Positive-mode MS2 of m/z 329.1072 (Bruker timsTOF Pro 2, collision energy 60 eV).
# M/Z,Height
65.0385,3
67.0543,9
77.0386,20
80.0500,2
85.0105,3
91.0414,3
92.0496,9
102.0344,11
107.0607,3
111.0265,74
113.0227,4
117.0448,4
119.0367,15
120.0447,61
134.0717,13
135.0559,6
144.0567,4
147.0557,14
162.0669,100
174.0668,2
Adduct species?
[M+H]+
What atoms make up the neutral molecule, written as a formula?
C16H16N4O2S
Which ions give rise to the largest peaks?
162.0669 C8H8N3O+, 134.0717 C7H8N3+, 120.0447 C7H6NO+, 111.0265 C6H7S+, 77.0386 C6H5+
Annotated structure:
CC(NC(=O)COc1ccccc1-c1nnc[nH]1)c1cccs1
Proposed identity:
N-[1-(thiophen-2-yl)ethyl]-2-[2-(4H-1,2,4-triazol-3-yl)phenoxy]acetamide
